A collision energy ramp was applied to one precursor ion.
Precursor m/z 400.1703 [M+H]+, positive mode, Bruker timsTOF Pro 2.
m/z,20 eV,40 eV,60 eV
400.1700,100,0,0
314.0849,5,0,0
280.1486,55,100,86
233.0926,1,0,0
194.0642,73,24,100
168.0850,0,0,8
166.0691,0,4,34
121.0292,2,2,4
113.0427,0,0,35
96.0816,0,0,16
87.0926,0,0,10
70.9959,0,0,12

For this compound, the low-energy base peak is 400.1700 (C21H26N3O3S+) and the high-energy base peak is 194.0642 (C10H12NOS+).
Chemical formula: C21H25N3O3S
Give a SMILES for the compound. Cc1nc(C2CCCC2)sc1C(=O)N1CCN(C(=O)c2ccccc2O)CC1
